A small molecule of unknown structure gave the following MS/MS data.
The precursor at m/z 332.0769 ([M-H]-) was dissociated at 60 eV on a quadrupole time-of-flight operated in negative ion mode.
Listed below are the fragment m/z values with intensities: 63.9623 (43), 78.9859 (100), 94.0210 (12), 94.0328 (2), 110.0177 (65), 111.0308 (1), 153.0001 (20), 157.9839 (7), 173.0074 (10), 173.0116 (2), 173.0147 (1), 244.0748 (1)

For [M-H]- the neutral molecule weighs 332.0769 + 1.0073 = 333.0842.
Against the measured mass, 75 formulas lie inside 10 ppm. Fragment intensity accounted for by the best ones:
C14H17F2NO4S -1.4 ppm, 100%
C17H16FNO3S +2.1 ppm, 100%
C11H18F3NO5S -4.8 ppm, 100%
No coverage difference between C17H16FNO3S and C14H17F2NO4S was observed; formula = C17H16FNO3S (+2.1 ppm, RDBE 10).
Identify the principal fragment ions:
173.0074 C7H6FO2S-, loss of C10H9NO
157.9839 C6H3FO2S-, loss of C11H12NO
94.0210 C6H3F-, loss of C11H12NO3S
78.9859 CH3O2S-, loss of C16H12FNO
63.9623 O2S-, loss of C17H15FNO
Putative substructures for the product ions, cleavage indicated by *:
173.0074 *c1cc(S(C)(=O)=O)ccc1F
157.9839 *c1cc(S(*)(=O)=O)ccc1F
94.0210 *c1ccc(F)c(*)c1
78.9859 *S(C)(=O)=O
Verdict: CS(=O)(=O)c1ccc(F)c(C(=O)NCC2Cc3ccccc32)c1 (formula C17H16FNO3S).
